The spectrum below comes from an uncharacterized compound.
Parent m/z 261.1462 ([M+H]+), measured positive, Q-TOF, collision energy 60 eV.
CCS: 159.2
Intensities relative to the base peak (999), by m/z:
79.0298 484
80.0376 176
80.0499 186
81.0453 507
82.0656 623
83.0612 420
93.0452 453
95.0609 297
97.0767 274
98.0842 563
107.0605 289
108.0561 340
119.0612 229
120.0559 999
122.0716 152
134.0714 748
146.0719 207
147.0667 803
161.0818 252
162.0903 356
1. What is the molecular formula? C12H16N6O
2. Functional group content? tertiary amine; piperazine
3. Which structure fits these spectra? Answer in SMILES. C1CN(c2cnccn2)CC(c2nc(C)no2)N1C
